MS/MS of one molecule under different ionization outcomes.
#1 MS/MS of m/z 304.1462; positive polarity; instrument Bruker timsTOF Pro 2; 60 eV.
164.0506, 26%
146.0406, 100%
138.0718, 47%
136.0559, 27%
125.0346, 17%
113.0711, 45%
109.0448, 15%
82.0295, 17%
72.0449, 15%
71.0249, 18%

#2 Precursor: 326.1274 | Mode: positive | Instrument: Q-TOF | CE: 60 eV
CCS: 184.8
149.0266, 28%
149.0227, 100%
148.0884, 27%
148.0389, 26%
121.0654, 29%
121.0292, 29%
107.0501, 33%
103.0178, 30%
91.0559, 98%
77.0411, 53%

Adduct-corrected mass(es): 303.1389 from 304.1462 as [M+H]+, 303.1382 from 326.1274 as [M+Na]+.
Question: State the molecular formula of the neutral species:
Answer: C16H18FN3O2
Question: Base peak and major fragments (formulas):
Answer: from the [M+Na]+ precursor, 149.0227 C6H3N3O2+; 148.0389 C8H6NO2+
Question: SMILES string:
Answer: CC(C)c1nnc(CCC(=O)N2CCc3ccc(F)cc32)o1
